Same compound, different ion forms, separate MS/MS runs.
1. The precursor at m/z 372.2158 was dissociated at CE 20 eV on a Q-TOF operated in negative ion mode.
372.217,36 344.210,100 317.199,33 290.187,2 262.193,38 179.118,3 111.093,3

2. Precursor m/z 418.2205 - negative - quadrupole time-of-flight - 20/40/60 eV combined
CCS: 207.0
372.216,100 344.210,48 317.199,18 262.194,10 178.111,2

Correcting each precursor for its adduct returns 373.2231 from 372.2158 as [M-H]-; 373.2223 from 418.2205 as [M+HCOO]-.
FORMULA: C18H27N7O2
FRAGMENTS: from the [M-H]- precursor, 262.193 C15H24N3O-; 179.118 C10H15N2O-
SMILES: O=C(Cn1cnnn1)N1CCCC(Cc2nc(C3CCCCCC3)no2)C1
NAME: 1-{3-[(3-cycloheptyl-1,2,4-oxadiazol-5-yl)methyl]piperidin-1-yl}-2-(1H-1,2,3,4-tetrazol-1-yl)ethan-1-one
